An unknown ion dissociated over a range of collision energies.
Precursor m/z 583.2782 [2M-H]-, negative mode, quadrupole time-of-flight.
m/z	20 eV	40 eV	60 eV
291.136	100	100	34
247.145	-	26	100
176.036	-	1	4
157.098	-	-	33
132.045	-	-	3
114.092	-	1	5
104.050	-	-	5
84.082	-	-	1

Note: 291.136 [C15H19N2O4-] is the top peak at low CE, replaced by 247.145 [C14H19N2O2-] once the energy is high.
Q: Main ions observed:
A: 291.136 C15H19N2O4-; 247.145 C14H19N2O2-; 157.098 C7H13N2O2-
Q: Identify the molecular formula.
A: C15H20N2O4
Q: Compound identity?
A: 4-{[(2,3-dimethylmorpholine-4-carbonyl)amino]methyl}benzoic acid
Q: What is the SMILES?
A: CC1OCCN(C(=O)NCc2ccc(C(=O)O)cc2)C1C
